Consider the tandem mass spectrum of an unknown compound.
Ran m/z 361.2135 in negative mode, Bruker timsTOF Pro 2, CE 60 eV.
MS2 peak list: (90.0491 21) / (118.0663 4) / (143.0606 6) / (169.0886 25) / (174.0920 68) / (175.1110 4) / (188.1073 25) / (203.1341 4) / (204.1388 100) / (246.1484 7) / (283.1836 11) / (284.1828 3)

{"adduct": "[M-H]-", "formula": "C20H30N2O4", "groups": "carboxylic acid, amide, tertiary amine, benzene ring, morpholine", "smiles": "C1(C)CN(Cc2ccc(C(=O)NC(C)(C)CCC(=O)O)cc2)CC(C)O1", "name": "4-({4-[(2,6-dimethylmorpholin-4-yl)methyl]phenyl}formamido)-4-methylpentanoic acid"}
